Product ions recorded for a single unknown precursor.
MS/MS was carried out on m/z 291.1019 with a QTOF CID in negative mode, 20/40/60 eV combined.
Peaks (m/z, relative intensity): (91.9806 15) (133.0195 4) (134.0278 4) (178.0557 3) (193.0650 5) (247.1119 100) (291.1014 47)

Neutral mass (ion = [M-H]-): 291.1019 + 1.0073 = 292.1092 Da.
Taking C11H20N2O5S from the 38 candidates at 10 ppm (-0.4 ppm error, RDBE 3).
MS2 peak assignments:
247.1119 C10H19N2O3S-, loss of carbon dioxide (CO2)
193.0650 C6H13N2O3S-, loss of C5H6O2
178.0557 C6H12NO3S-, loss of C5H7NO2
134.0278 C4H8NO2S-, loss of C7H11NO3
133.0195 C4H7NO2S-, loss of C7H12NO3
91.9806 CH2NO2S-, loss of C10H17NO3
Fragment-to-structure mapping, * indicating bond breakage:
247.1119 *C1CCN(S(=O)(=O)N2CC(C)OC(C)C2)C1
193.0650 *N(*)S(=O)(=O)N1CC(C)OC(C)C1
178.0557 *S(=O)(=O)N1CC(C)OC(C)C1
134.0278 *C1CCN(S(*)(=O)=O)C1
ID: CC1CN(S(=O)(=O)N2CCC(C(=O)O)C2)CC(C)O1  FORMULA: C11H20N2O5S
